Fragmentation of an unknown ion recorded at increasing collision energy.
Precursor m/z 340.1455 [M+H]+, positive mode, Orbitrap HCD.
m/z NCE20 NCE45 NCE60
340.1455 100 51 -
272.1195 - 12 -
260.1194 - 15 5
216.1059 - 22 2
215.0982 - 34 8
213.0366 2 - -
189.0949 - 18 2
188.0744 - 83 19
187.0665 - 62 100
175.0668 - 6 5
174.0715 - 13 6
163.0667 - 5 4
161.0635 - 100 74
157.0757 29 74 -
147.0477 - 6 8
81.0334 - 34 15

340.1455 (C19H19FN3O2+) dominates at low energy and 187.0665 (C11H8FN2+) at high energy.
Peak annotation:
272.1195 C15H15FN3O+; 260.1194 C14H15FN3O+; 216.1059 C13H13FN2+; 215.0982 C13H12FN2+; 188.0744 C11H9FN2+; 187.0665 C11H8FN2+; 174.0715 C11H9FN+; 157.0757 C10H9N2+
Q: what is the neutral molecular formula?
C19H18FN3O2
Write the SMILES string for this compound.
O=C(NCc1ccco1)C1CCCN1c1ccnc2c(F)cccc12
Title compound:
1-(8-fluoroquinolin-4-yl)-N-[(furan-2-yl)methyl]pyrrolidine-2-carboxamide
